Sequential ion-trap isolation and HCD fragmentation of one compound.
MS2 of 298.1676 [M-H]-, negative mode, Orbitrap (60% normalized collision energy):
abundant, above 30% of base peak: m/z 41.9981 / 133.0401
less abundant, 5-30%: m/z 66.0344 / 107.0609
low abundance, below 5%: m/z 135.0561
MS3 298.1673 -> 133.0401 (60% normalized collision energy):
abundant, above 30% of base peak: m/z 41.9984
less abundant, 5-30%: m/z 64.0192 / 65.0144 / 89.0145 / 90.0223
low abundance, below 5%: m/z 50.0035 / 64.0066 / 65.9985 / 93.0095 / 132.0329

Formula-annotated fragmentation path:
C16H20N5O- -(C9H15N3)-> C7H5N2O-
- What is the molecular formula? C16H21N5O
- Elucidated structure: Cc1cc(NC(=O)N2CCC(Cc3cnn(C)c3)C2)ccn1
